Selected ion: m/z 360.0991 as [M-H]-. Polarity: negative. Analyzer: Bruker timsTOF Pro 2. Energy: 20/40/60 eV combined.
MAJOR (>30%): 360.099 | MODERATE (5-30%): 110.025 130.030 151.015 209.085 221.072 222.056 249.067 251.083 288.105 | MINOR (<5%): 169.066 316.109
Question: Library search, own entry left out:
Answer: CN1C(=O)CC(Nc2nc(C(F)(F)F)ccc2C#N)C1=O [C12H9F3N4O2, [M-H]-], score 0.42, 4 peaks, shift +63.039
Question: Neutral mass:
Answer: 361.1063
Question: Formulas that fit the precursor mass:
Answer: C20H15N3O4 (+0.3 ppm), C14H21Cl2N5O2 (-2.4 ppm), C10H21FN3O8P (+3.7 ppm), C11H22Cl2FN5O3 (-5.5 ppm), C8H21ClFN9S2 (+8.3 ppm); 99 CHNOPSFCl formulas within 10 ppm
Question: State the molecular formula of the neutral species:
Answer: C20H15N3O4
Question: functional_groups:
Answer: amide, benzene ring, furan
Question: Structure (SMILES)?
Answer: c1(=O)oc(-c2ccco2)nn1Cc1cccc(C(=O)Nc2ccccc2)c1
